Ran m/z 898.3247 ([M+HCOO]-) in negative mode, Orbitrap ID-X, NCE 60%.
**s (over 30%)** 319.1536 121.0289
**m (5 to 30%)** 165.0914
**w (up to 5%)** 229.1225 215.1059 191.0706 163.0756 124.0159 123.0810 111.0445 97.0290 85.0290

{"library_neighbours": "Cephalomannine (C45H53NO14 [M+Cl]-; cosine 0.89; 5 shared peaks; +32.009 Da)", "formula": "C47H51NO14", "precursor_ion": "C48H52NO16-", "fragments": "319.1536 C18H23O5-; 165.0914 C10H13O2-; 121.0289 C7H5O2-", "groups": "ester; amide; ketone; alcohol; benzene ring", "smiles": "CC(=O)OC1C(=O)C2(C)C(O)CC3OCC3(OC(C)=O)C2C(OC(=O)c2ccccc2)C2(O)CC(OC(=O)C(O)C(NC(=O)c3ccccc3)c3ccccc3)C(C)=C1C2(C)C", "name": "7-Epitaxol", "reported_from": "Taxus cuspidata, Taxus baccata, Taxus brevifolia, Taxus wallichiana and 6 more"}
